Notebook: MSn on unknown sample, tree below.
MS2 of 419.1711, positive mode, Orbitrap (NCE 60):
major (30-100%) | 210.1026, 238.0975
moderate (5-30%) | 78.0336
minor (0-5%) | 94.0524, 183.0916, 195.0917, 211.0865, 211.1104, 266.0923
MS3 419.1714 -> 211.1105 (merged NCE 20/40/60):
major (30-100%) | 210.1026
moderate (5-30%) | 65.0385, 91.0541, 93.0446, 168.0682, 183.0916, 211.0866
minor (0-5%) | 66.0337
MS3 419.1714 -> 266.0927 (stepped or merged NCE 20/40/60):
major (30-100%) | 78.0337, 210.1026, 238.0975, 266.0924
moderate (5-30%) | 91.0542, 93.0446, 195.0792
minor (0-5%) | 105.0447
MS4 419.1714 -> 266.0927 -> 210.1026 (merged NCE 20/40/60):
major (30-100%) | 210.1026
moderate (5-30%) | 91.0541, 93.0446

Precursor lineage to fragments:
C23H23N4O4+ -(C10H10NO4)-> C13H13N3+
C23H23N4O4+ -(C8H11NO2)-> C15H12N3O2+ -(C2O2)-> C13H12N3+
Question: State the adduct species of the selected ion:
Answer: [M+H]+
Question: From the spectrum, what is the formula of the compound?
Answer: C23H22N4O4
Question: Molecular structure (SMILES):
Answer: COc1ccc(OC)c(NC(=O)Cn2c(=O)n(-c3ccc(C)cc3)c3ncccc32)c1
Question: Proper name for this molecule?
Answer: N-(2,5-DIMETHOXYPHENYL)-2-[3-(4-METHYLPHENYL)-2-OXO-1H,2H,3H-IMIDAZO[4,5-B]PYRIDIN-1-YL]ACETAMIDE
